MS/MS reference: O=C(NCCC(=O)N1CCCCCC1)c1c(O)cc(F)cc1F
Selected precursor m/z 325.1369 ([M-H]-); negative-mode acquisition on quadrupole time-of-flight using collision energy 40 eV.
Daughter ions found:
low abundance (0-5%): 109.0109
less abundant (5-30%): 172.0217 [C7H4F2NO2-] 89.0043
abundant (30-100%): 129.0160 [C6H3F2O-]
